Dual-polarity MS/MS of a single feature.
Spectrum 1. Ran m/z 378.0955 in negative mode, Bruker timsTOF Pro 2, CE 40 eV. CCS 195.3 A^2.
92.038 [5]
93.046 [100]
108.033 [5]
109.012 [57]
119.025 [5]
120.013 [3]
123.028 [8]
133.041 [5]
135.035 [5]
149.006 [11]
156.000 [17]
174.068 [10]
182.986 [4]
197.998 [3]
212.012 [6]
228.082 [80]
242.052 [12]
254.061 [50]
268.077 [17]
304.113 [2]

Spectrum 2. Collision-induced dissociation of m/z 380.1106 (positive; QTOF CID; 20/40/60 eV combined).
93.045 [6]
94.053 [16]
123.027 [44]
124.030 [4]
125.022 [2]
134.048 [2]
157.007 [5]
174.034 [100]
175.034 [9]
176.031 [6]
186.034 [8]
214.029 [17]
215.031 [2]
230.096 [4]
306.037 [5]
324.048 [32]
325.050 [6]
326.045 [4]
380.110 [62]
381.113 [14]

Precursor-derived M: 379.1028 from 378.0955 as [M-H]-; 379.1033 from 380.1106 as [M+H]+.
formula	C17H21N3O3S2
fragments	from the [M-H]- precursor, 268.077 C11H14N3O3S-, 254.061 C10H12N3O3S-, 156.000 C5H4N2O2S-, 109.012 C6H5S-, 93.046 C5H5N2-
smiles	CC(C)(C)NS(=O)(=O)c1ccc(NC(=O)CSc2ccccc2)nc1
